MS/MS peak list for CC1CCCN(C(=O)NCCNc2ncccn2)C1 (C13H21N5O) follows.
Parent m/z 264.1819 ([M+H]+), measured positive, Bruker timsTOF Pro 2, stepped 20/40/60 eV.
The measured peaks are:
large: 165.078 [C7H9N4O+], 122.072 [C6H8N3+]. medium: 100.112 [C6H14N+], 169.134 [C9H17N2O+], 126.092 [C7H12NO+]. small: 95.061 [C5H7N2+], 80.050 [C5H6N+], 264.183 [C13H22N5O+], 96.057 [C4H6N3+], 83.086 [C6H11+], 79.030 [C4H3N2+].
